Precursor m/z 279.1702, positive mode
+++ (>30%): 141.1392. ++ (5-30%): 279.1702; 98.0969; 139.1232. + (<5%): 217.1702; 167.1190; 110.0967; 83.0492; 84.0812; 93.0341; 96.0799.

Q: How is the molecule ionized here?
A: [M+H]+
Q: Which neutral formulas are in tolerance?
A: C15H22N2O3 (-0.4 ppm), C10H23ClN6O (+2.6 ppm), C9H23N6O2P (+3.3 ppm), C13H27O4P (-6.4 ppm), C11H18N8O (+9.2 ppm); 13 CHNOPSFCl formulas within 10 ppm
Q: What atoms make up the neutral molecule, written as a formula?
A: C15H22N2O3
Q: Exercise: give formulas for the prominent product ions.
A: 217.1702 C14H21N2+; 167.1190 C9H15N2O+; 141.1392 C8H17N2+; 139.1232 C8H15N2+; 98.0969 C6H12N+
Q: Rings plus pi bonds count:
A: 6
Q: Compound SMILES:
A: O=C(O)C1(C(=O)N2CCN3CCCCC3C2)CC=CC1
Q: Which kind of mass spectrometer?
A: Bruker timsTOF Pro 2
Q: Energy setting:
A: stepped 20/40/60 eV
Q: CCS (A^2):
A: 159.2
